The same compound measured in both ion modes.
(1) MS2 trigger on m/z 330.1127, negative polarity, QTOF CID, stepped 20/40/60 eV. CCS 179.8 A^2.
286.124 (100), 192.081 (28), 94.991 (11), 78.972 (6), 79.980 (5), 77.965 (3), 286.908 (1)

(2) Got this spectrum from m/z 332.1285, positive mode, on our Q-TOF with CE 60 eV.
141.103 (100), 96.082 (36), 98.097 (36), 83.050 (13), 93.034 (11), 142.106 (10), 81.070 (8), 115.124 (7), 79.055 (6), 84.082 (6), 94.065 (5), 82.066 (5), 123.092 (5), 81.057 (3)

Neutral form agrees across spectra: 331.1200 from 330.1127 as [M-H]-, 331.1212 from 332.1285 as [M+H]+.
formula	C13H21N3O5S
fragments	from the [M+H]+ precursor, 141.103 C7H13N2O+; 98.097 C6H12N+; 96.082 C6H10N+; 93.034 C6H5O+; 83.050 C5H7O+
smiles	NS(=O)(=O)NCC1CCCN(C(=O)C2(C(=O)O)CC=CC2)C1
